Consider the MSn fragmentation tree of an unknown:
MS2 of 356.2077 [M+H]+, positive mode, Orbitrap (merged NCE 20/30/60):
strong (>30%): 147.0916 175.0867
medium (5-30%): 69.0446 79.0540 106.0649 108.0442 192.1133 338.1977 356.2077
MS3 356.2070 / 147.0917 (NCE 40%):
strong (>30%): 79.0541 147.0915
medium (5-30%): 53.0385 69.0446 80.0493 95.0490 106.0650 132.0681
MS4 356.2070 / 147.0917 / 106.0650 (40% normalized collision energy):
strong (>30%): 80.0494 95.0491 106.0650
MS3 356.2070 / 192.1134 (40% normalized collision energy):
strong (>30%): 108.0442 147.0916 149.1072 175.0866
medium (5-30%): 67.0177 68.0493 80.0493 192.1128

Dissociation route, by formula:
C19H26N5O2+, minus C10H15N3O2 gives C9H11N2+, minus C2H3N gives C7H8N+
C19H26N5O2+, minus C9H12N2O gives C10H14N3O+
Which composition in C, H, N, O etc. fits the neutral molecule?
C19H25N5O2
Write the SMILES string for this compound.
Cc1nc(C2CC2)nc(C)c1C(=O)NC1CC(Cn2cccn2)CC1O
